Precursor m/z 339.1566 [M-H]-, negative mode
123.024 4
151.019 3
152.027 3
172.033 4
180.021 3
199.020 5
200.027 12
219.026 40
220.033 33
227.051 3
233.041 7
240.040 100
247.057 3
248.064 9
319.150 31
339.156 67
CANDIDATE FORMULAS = C22H22F2O (0.0 ppm), C14H26F2N2O3S (+1.9 ppm), C19H23F3O2 (-3.3 ppm), C15H19F3N6 (+4.5 ppm); 25 CHNOPSFCl formulas within 5 ppm
FORMULA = C19H23F3O2
FRAGMENTS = 319.150 C19H21F2O2-, 200.027 C12H5FO2-, 199.020 C12H4FO2-, 152.027 C11H4O-, 123.024 C10H3-
SMILES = CCCCCCCCC=C1C=C(C(F)(F)F)c2cc(O)c(O)cc21
NAME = (E/Z)-E64FC26
INSTRUMENT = Orbitrap ID-X, MSn scans merged into one pseudo-MS2
COLLISION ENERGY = stepped or merged NCE 20/40/45/60
